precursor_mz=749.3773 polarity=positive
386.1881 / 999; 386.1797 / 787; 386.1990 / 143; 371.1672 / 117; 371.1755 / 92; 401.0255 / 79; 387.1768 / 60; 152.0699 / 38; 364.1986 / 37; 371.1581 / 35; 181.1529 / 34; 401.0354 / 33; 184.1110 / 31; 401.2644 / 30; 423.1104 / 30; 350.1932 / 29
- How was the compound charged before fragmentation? [2M+Na]+
- Enter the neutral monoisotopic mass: 363.1947
- MolecularFormula: C22H25N3O2
- What's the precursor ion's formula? C44H50N6NaO4+
- Translate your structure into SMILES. CCN(CC)C(C(=O)Nc1cc(-c2ncco2)ccc1C)c1ccccc1
- MS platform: Bruker timsTOF Pro 2
- Which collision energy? 20/40/60 eV combined
- CCS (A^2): 266.8
